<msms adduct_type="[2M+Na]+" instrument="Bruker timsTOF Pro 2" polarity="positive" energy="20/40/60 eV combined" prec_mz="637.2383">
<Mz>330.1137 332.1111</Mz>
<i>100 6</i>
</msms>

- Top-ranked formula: C16H21NO3S
